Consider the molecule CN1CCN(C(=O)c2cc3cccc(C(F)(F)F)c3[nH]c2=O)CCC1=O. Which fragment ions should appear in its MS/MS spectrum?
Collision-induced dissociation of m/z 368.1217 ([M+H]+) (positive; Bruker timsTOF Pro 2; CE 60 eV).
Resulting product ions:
mass/charge	111.092	112.076	144.025	164.031	176.031	184.038	191.042	192.026	196.038	219.037	220.021	239.043	240.027	263.063	283.070
Relative	4	28	10	47	11	13	4	91	4	100	52	8	33	8	5
label	C6H11N2+	C6H10NO+	-	-	C10H4F2N+	C9H5F3N+	-	C10H4F2NO+	C10H5F3N+	-	C11H4F2NO2+	C11H6F3N2O+	C11H5F3NO2+	C13H9F2N2O2+	C13H10F3N2O2+
